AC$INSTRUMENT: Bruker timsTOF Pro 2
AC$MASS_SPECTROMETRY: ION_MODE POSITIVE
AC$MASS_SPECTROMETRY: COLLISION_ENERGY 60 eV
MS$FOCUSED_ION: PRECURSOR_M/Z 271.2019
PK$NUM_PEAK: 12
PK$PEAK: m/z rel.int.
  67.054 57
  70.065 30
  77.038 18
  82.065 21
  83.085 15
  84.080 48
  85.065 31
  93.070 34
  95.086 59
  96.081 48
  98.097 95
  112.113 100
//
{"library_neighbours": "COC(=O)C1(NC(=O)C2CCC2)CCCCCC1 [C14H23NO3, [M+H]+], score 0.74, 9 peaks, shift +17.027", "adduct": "[M+H]+", "neutral_mass": "270.1943", "candidate_formulas": "C14H26N2O3 (+1.0 ppm), C7H23FN8O2 (+6.7 ppm), C14H26F4 (-9.0 ppm); 4 CHNOPSFCl formulas within 10 ppm", "formula": "C14H26N2O3", "smiles": "CC1CCCNC1CNC(=O)COCC1CCCO1"}
